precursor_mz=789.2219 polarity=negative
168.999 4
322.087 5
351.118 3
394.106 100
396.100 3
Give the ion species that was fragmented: [2M-H]-
Determine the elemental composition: C17H21N3O6S
Instrument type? Bruker timsTOF Pro 2
CE: 20 eV
Collision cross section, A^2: 251.2
